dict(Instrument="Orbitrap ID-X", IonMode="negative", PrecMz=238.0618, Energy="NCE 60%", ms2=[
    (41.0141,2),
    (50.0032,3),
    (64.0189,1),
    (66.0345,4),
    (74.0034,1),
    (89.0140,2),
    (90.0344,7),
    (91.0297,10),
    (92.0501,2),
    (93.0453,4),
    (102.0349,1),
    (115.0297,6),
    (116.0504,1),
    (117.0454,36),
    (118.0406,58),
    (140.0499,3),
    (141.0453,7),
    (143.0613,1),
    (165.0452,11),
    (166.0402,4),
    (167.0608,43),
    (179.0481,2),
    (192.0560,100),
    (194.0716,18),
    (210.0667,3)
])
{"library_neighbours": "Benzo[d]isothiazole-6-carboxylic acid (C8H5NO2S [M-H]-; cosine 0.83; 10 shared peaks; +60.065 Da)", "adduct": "[M-H]-", "formula": "C13H9N3O2", "smiles": "O=C(O)c1cccnc1-n1cnc2ccccc21"}
